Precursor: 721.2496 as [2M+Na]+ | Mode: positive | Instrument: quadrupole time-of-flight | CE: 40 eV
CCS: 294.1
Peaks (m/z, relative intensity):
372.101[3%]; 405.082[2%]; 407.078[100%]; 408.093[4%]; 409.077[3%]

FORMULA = C16H20ClN5O2
PRECURSOR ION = C32H40Cl2N10NaO4+
